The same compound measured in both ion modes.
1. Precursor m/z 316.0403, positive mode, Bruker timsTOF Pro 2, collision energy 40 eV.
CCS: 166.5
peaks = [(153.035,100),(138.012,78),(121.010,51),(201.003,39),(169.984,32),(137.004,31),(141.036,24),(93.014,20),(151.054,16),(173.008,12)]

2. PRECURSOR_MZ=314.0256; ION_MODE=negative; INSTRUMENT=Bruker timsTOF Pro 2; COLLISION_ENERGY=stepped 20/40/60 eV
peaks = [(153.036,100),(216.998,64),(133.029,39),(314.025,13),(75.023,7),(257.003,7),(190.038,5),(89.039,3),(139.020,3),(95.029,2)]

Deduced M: 315.0330 from 316.0403 as [M+H]+; 315.0329 from 314.0256 as [M-H]-.
1. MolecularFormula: C11H10FN3O5S
2. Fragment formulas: from the [M-H]- precursor, 216.998 C8H6FO4S-; 153.036 C8H6FO2-; 133.029 C8H5O2-; 75.023 C6H3-
3. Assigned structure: COC(=O)c1ccc(S(=O)(=O)Nc2noc(C)n2)c(F)c1
